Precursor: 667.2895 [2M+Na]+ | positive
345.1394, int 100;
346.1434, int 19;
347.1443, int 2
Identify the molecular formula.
C14H21F3N2O3
The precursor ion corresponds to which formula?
C28H42F6N4NaO6+
Which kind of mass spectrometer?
Bruker timsTOF Pro 2
Which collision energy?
40 eV
Collision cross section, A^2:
233.0
